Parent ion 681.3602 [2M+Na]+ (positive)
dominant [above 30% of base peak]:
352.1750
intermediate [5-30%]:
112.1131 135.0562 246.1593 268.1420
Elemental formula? C17H23N5O2
Structural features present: amide, pyrazole
Candidate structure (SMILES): C1CCc2[nH]nc(C(=O)NC3(c4noc(C)n4)CCCCCC3)c21
MS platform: Bruker timsTOF Pro 2
CE: 60 eV
CCS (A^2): 262.3
